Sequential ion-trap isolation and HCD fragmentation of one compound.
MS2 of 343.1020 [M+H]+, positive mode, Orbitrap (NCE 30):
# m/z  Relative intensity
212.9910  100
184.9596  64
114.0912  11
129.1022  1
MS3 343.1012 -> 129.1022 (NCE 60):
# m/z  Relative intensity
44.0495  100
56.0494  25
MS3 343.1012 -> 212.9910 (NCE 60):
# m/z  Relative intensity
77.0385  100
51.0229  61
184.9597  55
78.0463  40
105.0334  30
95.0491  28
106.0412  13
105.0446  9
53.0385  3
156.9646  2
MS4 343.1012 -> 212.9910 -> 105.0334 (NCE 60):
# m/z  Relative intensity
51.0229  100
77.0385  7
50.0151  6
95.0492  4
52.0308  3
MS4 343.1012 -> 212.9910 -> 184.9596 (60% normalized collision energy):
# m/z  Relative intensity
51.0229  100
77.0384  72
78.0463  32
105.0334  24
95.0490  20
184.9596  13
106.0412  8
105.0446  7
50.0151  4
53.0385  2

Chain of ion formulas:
C15H24BrN2O2+ -(C9H11BrO)-> C6H13N2O+
C15H24BrN2O2+ -(C6H14N2O)-> C9H10BrO+ -(C2H4)-> C7H6BrO+
Chemical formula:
C15H23BrN2O2
Identify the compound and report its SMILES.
CCOc1ccc(CNCCN2CCOCC2)cc1Br
